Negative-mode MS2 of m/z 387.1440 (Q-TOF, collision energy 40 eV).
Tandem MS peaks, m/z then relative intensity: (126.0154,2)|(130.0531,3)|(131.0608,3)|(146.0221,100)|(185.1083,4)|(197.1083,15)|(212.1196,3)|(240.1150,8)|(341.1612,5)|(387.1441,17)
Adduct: [M-H]-
Candidate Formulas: C20H19F3N4O (+0.5 ppm), C12H18F2N10O3 (-4.8 ppm), C14H21F5N4O3 (-5.4 ppm), C19H29ClO4S (+9.7 ppm); 117 CHNOPSFCl formulas within 10 ppm
Formula: C20H19F3N4O
Fragments: 240.1150 C14H14N3O-; 197.1083 C13H13N2-; 185.1083 C12H13N2-; 146.0221 C6H3F3N-; 131.0608 C8H7N2-
Smiles: C(F)(F)(F)c1cnccc1C(=O)N1CCC(Cc2nc3ccccc3[nH]2)CC1
